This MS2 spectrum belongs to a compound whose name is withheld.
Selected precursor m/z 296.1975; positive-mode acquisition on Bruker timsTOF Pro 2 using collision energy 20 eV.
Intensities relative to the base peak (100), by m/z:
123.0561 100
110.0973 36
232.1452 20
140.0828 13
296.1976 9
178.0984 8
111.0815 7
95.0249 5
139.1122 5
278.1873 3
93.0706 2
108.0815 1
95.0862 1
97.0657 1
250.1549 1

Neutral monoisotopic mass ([M+H]+): 296.1975 - 1.0073 = 295.1902 Da
Elemental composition C15H25N3O3 (+2.1 ppm, RDBE 5), picked from 13 formulas within 10 ppm.
With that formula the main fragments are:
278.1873 C15H24N3O2+, loss of water (H2O)
232.1452 C13H18N3O+, loss of C2H8O2
178.0984 C9H12N3O+, loss of C6H14O2
140.0828 C6H10N3O+, loss of C9H16O2
139.1122 C9H15O+, loss of C6H11N3O2
123.0561 C6H7N2O+, loss of C9H19NO2
111.0815 C7H11O+, loss of C8H15N3O2
110.0973 C7H12N+, loss of C8H14N2O3
95.0249 C4H3N2O+, loss of C11H23NO2
Substructures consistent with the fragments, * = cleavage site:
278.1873 *C1(CNC(=O)c2cnn(CC)c2)CC(OCC)C1(C)C
232.1452 *C1CC(*)(CNC(=O)c2cnn(CC)c2)C1(C)C
140.0828 *NC(=O)c1cnn(CC)c1
139.1122 *CC1(*)CC(OCC)C1(C)C
The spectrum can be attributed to N-[(3-ethoxy-1-hydroxy-2,2-dimethylcyclobutyl)methyl]-1-ethyl-1H-pyrazole-4-carboxamide, C15H25N3O3, c1nn(CC)cc1C(=O)NCC1(O)CC(OCC)C1(C)C.
